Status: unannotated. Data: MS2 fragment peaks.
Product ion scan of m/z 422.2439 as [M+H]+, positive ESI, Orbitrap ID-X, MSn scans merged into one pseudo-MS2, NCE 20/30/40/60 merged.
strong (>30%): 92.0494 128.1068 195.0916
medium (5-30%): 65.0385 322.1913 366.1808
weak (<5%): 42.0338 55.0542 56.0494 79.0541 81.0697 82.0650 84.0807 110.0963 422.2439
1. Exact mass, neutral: 421.2365
2. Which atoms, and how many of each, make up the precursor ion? C25H32N3O3+
3. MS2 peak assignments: 195.0916 C13H11N2+; 128.1068 C7H14NO+; 92.0494 C6H6N+
4. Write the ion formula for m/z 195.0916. C13H11N2+
5. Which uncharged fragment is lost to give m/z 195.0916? C12H21NO3
6. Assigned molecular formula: C25H31N3O3
7. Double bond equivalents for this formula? 12
8. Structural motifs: alcohol; carbamate; benzene ring; piperidine; imidazole
9. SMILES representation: CC(C)(C)OC(=O)N1CCC(C(CO)n2c(-c3ccccc3)nc3ccccc32)CC1
